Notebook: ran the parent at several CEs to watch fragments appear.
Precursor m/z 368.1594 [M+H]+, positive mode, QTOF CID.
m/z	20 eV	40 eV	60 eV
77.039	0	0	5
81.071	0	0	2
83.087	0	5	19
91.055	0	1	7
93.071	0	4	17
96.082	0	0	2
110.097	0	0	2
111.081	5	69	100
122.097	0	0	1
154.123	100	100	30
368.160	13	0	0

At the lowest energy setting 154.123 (C9H16NO+) is the base peak; at the highest, 111.081 (C7H11O+) is.
fragments	154.123 C9H16NO+; 111.081 C7H11O+; 83.087 C6H11+
formula	C18H20F3N3O2
smiles	FC(F)(F)c1cccc(-c2noc(CN3CCC4(CCCOC4)C3)n2)c1
